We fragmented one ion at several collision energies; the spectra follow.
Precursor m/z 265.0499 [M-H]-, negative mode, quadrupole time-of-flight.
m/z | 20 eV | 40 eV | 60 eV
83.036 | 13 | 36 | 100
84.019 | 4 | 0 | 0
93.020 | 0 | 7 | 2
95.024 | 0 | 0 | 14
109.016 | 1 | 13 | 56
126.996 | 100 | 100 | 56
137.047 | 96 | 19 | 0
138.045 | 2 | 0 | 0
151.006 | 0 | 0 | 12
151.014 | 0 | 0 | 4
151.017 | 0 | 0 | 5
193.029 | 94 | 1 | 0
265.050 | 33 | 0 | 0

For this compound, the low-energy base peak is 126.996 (C6H4ClO-) and the high-energy base peak is 83.036 (C2H3N4-).
{"formula": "C11H11ClN4O2", "smiles": "c1cccc(OC(C)C(=O)Nc2nnc[nH]2)c1Cl", "name": "2-(2-chlorophenoxy)-N-(4H-1,2,4-triazol-3-yl)propanamide"}
